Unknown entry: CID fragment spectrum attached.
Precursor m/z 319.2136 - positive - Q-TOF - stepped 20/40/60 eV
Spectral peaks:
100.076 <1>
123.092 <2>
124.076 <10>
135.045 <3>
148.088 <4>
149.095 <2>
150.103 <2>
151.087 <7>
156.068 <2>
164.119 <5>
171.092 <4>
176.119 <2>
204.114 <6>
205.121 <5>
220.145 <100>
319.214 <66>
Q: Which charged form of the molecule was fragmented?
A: [M+H]+
Q: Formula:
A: C17H26N4O2
Q: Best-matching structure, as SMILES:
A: CC(C)c1nccc(N2CCCC(O)(C(=O)N3CCCC3)C2)n1
